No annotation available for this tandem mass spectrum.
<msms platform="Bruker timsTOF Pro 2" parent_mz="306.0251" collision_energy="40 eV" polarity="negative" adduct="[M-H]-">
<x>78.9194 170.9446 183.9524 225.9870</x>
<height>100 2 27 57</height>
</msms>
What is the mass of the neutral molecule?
307.0320
Best-matching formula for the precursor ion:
C13H13BrN3O-
Predicted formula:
C13H14BrN3O
RDB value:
8
Which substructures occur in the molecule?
tertiary amine; benzene ring; imidazole; aryl bromide
Suggested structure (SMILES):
Brc1ccc2c(c1)CN(Cc1c[nH]cn1)CCO2
Name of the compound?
7-bromo-4-[(1H-imidazol-4-yl)methyl]-2,3,4,5-tetrahydro-1,4-benzoxazepine
